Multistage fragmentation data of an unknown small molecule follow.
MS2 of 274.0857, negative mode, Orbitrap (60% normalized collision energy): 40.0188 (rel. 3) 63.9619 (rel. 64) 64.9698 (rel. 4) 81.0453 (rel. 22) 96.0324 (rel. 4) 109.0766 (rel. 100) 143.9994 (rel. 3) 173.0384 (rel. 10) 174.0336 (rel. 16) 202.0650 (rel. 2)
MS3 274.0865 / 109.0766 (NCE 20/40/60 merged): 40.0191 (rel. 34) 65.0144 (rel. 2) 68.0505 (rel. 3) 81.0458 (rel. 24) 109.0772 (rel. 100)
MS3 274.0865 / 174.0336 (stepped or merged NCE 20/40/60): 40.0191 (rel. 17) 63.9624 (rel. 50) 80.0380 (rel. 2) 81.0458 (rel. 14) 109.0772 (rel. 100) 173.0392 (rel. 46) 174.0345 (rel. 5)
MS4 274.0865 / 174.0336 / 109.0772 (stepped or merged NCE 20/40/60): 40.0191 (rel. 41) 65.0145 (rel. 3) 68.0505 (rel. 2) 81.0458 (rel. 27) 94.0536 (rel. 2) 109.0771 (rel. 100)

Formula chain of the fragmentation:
C10H16N3O4S-, minus C4H7NO4S gives C6H9N2-
C10H16N3O4S-, minus C5H8O2 gives C5H8N3O2S-
Question: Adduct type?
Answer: [M-H]-
Question: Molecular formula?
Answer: C10H17N3O4S
Question: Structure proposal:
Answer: CCn1cc(S(=O)(=O)N(C)C(C)C(=O)O)nc1C
Question: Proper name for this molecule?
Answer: (2S)-2-(N-methyl-1-ethyl-2-methyl-1H-imidazole-4-sulfonamido)propanoic acid
